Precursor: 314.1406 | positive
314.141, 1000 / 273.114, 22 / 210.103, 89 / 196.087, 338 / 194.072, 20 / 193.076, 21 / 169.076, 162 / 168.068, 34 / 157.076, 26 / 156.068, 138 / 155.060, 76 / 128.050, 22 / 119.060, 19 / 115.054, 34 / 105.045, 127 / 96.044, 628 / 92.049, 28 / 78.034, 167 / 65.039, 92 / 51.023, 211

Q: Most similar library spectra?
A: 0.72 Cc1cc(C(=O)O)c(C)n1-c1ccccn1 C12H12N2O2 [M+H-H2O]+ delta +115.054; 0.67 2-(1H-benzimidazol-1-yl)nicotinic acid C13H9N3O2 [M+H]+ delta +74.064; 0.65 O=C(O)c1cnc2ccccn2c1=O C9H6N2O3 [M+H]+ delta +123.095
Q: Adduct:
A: [M+H]+
Q: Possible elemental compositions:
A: C9H24N5O3PS (-1.4 ppm), C16H16FN5O (-1.8 ppm), C19H15N5 (+1.8 ppm), C13H25F2NOS2 (-4.0 ppm); 17 CHNOPSFCl formulas within 5 ppm
Q: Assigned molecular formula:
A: C19H15N5
Q: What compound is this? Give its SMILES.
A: c1ccc(-c2nc3c(c(-n4ccc5cnccc54)n2)CCC3)nc1
Q: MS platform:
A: Orbitrap ID-X, MSn scans merged into one pseudo-MS2
Q: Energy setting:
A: merged NCE 20/40/60/75
